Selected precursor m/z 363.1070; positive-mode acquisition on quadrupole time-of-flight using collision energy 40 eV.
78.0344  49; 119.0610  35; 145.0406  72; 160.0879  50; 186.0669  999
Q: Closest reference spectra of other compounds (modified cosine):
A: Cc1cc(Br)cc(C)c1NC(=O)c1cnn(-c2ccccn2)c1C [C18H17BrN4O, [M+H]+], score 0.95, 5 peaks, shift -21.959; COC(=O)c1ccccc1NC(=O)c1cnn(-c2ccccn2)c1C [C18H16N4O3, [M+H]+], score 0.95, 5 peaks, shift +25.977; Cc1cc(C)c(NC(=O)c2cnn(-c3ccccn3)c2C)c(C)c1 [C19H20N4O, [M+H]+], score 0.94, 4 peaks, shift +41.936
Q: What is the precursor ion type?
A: [M+H]+
Q: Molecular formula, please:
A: C17H13F3N4O2
Q: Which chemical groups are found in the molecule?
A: amide, benzene ring, pyridine, pyrazole, aryl fluoride
Q: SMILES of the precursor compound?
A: Cc1c(C(=O)Nc2ccc(OC(F)F)c(F)c2)cnn1-c1ccccn1
Q: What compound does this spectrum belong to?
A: N-[4-(difluoromethoxy)-3-fluorophenyl]-5-methyl-1-(pyridin-2-yl)-1H-pyrazole-4-carboxamide
